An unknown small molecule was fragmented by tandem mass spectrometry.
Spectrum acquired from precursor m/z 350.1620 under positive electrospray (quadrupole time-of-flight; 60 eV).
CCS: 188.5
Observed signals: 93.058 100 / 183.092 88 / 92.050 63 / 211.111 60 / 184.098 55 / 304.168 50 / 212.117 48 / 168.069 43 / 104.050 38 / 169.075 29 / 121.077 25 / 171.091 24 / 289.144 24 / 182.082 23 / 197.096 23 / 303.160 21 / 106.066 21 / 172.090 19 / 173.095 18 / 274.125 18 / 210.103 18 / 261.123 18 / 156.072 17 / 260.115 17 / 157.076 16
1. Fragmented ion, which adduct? [M+H]+
2. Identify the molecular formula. C19H19N5O2
3. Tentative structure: CCc1cc(N(C)Cc2ccccn2)nc(-c2ccc([N+](=O)[O-])cc2)n1
